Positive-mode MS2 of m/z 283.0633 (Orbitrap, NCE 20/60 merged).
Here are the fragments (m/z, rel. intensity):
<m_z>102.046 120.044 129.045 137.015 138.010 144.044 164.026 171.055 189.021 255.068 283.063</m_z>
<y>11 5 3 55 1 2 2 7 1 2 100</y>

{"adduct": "[M+H]+", "formula": "C16H11ClN2O", "smiles": "Oc1ccc(-c2nccc(-c3ccc(Cl)cc3)n2)cc1"}
